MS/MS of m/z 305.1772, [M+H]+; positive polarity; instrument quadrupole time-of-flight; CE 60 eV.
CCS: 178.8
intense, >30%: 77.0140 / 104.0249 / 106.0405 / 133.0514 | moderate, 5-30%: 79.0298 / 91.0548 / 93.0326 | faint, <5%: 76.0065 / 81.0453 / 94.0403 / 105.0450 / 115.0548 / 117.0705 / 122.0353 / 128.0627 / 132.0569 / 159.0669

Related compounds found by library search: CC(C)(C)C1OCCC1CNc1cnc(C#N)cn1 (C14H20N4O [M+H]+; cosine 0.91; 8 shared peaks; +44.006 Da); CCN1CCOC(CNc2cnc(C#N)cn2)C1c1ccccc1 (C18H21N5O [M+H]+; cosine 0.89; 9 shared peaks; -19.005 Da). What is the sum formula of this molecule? C19H20N4. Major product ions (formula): 106.0405 C5H4N3+; 104.0249 C5H2N3+; 77.0140 C4HN2+. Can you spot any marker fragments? 91.0548 = benzyl/tropylium. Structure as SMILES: N#Cc1cnc(N2CC3(CCCCC3)C2c2ccccc2)cn1.
